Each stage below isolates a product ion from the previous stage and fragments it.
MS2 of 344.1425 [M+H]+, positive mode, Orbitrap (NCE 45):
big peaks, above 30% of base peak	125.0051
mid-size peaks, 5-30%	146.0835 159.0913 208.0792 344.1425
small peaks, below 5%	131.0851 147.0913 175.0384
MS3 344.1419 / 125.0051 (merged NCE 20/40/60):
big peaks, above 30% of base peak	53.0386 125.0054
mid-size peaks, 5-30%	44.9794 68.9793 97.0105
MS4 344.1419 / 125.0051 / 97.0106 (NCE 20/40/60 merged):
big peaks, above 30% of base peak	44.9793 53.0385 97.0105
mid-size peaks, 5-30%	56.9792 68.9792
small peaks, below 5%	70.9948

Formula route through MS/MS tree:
C18H22N3O2S+, minus C12H17N3O gives C6H5OS+, minus CO gives C5H5S+
What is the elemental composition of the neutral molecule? C18H21N3O2S. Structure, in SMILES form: Cc1csc(C(=O)N2CCC(COc3ccc(C4CC4)nn3)C2)c1.
